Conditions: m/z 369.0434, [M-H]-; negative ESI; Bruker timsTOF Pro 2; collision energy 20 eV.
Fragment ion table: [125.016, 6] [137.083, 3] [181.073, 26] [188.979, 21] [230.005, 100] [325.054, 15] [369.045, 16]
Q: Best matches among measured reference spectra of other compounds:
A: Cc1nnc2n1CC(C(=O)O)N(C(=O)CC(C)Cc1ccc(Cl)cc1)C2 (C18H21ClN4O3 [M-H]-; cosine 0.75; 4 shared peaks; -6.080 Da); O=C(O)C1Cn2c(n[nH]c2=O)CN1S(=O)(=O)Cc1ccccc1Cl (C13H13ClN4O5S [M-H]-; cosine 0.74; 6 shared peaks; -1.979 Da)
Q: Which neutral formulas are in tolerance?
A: C19H15Cl2F3 (+1.0 ppm), C14H15ClN4O4S (+1.1 ppm), C12H17ClF5O3P (-4.7 ppm), C12H14ClF3N4O2S (+7.7 ppm); 178 CHNOPSFCl formulas within 10 ppm
Q: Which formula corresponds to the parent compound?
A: C14H15ClN4O4S
Q: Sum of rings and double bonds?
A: 9
Q: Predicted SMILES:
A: n12c(C)nnc1CN(S(=O)(=O)Cc1ccc(Cl)cc1)C(C(=O)O)C2
